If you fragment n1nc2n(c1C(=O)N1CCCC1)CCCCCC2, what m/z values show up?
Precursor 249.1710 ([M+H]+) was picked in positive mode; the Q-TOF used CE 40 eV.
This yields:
- +++ (above 30% of base peak): 178.098
- ++ (5-30%): 95.061, 96.057, 98.061, 108.057, 122.072, 136.051, 136.088, 150.103, 180.102, 249.172
- + (below 5%): 81.071, 124.051
